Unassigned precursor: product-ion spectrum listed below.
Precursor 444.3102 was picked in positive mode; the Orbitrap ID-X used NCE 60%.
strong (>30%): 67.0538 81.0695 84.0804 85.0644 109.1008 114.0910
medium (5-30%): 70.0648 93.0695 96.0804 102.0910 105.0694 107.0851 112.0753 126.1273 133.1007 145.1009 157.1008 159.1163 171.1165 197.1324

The [M+H]+ assignment implies a neutral mass of 444.3102 - 1.0073 = 443.3029 Da.
formula_candidates=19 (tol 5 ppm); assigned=C27H41NO4; error=-1.4 ppm; rdbe=8
Fragment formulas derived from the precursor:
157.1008 C12H13+, loss of C15H29NO4
114.0910 C6H12NO+, loss of C21H30O3
109.1008 C8H13+, loss of C19H29NO4
85.0644 C5H9O+, loss of C22H33NO3
84.0804 C5H10N+, loss of C22H32O4; tetrahydropyridinium (piperidine type)
81.0695 C6H9+, loss of C21H33NO4
67.0538 C5H7+, loss of C22H35NO4
Likely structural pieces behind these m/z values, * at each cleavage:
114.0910 *OC1CC(C)CNC1*
Identified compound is Yibeissine; C27H41NO4; CC1=C2C(O)C3C(CC(=O)C4CC(O)CCC43C)C2CCC12OC1CC(C)CNC1C2C
